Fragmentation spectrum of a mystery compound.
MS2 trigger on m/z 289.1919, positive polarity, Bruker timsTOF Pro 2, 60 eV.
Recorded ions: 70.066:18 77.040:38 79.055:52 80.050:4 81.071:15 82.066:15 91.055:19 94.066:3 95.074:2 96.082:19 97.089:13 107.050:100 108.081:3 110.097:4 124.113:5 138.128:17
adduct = [M+H]+
formula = C17H24N2O2
smiles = Oc1ccc(CC(=O)NC2CC3CCCC(C2)N3C)cc1
